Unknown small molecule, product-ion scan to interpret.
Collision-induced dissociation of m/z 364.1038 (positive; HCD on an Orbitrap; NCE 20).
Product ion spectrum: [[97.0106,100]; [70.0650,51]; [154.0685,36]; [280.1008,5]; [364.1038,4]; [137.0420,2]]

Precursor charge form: [M+H]+. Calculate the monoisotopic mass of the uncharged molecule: 363.0963. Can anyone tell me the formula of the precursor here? C18H22NO3S2+. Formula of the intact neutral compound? C18H21NO3S2. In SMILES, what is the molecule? CS(=O)(=O)c1ccc(CCC(=O)N(Cc2ccsc2)C2CC2)cc1.
